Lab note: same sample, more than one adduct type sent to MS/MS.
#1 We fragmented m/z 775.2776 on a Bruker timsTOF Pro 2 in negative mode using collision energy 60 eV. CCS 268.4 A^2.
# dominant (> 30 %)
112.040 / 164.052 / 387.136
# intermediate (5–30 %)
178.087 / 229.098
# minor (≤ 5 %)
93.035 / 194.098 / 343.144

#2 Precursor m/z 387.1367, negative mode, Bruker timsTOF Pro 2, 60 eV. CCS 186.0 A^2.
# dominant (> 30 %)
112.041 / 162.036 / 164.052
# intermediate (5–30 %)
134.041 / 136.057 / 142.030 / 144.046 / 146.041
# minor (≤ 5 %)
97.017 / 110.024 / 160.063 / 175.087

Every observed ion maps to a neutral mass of 388.1424 from 775.2776 as [2M-H]-; 388.1440 from 387.1367 as [M-H]-.
Formula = C20H21FN2O5
Fragments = from the [M-H]- precursor, 164.052 C9H7FNO-; 162.036 C9H5FNO-; 136.057 C8H7FN-; 134.041 C8H5FN-; 112.041 C5H6NO2-
Smiles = Cc1oc(CN(C)C(=O)CCN2C(=O)CCc3cc(F)ccc32)cc1C(=O)O
